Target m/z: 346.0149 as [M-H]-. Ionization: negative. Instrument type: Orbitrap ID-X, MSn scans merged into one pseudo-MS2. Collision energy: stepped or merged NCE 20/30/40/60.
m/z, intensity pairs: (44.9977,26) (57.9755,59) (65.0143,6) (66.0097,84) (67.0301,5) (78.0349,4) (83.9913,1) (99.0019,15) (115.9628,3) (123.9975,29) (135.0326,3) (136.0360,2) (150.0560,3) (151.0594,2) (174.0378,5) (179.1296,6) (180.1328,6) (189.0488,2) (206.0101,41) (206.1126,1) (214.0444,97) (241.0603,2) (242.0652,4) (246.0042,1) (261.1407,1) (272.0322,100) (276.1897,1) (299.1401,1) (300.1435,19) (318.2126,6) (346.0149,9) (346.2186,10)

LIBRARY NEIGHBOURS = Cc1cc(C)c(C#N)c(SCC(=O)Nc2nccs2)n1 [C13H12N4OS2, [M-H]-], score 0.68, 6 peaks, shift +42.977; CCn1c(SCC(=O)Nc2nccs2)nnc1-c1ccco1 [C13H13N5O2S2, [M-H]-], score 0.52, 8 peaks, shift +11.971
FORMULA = C15H13N3OS3
GROUPS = amide, thioether, benzene ring, thiazole
SMILES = Cc1ccc(-c2csc(SCC(=O)Nc3nccs3)n2)cc1
NAME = 2-{[4-(4-methylphenyl)-1,3-thiazol-2-yl]sulfanyl}-N-(1,3-thiazol-2-yl)acetamide
